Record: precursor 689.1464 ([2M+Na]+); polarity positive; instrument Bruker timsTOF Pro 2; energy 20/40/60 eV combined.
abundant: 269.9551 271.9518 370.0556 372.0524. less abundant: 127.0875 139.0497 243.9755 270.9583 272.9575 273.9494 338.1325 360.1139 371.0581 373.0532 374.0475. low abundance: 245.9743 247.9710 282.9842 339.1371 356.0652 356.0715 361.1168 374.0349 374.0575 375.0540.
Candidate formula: C15H15N3O4S
Proposed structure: CN(C)S(=O)(=O)c1ccc2c(c1)oc(=O)n2Cc1ccccn1
